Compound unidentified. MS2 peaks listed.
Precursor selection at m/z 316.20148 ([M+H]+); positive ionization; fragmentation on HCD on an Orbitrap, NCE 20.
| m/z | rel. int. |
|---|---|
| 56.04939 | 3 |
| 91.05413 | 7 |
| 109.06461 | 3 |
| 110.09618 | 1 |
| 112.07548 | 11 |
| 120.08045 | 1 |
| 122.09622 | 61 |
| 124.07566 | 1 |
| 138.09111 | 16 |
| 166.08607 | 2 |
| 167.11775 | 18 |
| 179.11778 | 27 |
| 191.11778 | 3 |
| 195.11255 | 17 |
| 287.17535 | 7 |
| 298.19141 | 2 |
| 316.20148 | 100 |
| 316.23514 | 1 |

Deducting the [M+H]+ adduct from the precursor gives 316.20148 - 1.0073 = 315.1942 Da.
Only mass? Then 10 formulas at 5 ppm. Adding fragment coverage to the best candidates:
C13H26ClN7 +1.2 ppm, 57%
C18H25N3O2 -1.5 ppm, 100%
C11H22FN9O +3.4 ppm, 85%
The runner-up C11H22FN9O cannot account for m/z 166.08607, which C18H25N3O2 explains as C9H12NO2+.
With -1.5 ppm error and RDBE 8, C18H25N3O2 fits the fragments better than the alternatives.
The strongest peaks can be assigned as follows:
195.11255 C10H15N2O2+, loss of C8H11N
179.11778 C10H15N2O+, loss of C8H11NO
167.11775 C9H15N2O+, loss of C9H11NO
138.09111 C8H12NO+, loss of C10H14N2O
122.09622 C8H12N+, loss of C10H14N2O2
112.07548 C6H10NO+, loss of C12H16N2O
91.05413 C7H7+, loss of C11H19N3O2; benzyl/tropylium
Assigned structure CN(Cc1ccccc1)C(=O)CNC(=O)C1CC12CCNCC2; molecular formula C18H25N3O2.
